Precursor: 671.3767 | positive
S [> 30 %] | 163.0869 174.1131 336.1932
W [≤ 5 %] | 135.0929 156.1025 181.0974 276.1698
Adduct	[2M+H]+
Neutral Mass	335.1845
Formula	C17H25N3O4
Rdbe	7
Groups	ester; amide; alcohol; methoxy; piperidine; pyrazole
Name	methyl 2-(1-{1H,4H,5H,6H,7H,8H-cyclohepta[c]pyrazole-3-carbonyl}piperidin-4-yl)-2-hydroxyacetate
Smiles	COC(=O)C(O)C1CCN(C(=O)c2n[nH]c3c2CCCCC3)CC1
Instrument	Bruker timsTOF Pro 2
Collision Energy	60 eV
Ccs	262.8
